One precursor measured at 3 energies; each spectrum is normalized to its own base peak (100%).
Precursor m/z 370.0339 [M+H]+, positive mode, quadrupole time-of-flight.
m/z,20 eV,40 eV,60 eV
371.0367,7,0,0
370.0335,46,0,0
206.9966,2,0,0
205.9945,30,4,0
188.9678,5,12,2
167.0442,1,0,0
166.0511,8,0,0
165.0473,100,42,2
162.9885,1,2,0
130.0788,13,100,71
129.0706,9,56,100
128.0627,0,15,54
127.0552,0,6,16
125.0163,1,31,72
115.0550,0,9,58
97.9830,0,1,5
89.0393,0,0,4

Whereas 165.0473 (C10H10Cl+) is the most intense fragment under gentle conditions, 129.0706 (C10H9+) prevails under harsh ones.
Which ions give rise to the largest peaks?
205.9945 C6H8NO3S2+; 188.9678 C6H5O3S2+; 165.0473 C10H10Cl+; 130.0788 C10H10+; 129.0706 C10H9+; 128.0627 C10H8+; 127.0552 C10H7+; 125.0163 C7H6Cl+
What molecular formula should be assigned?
C16H16ClNO3S2
2D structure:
CS(=O)(=O)c1ccc(C(=O)NC2CC(c3cccc(Cl)c3)C2)s1
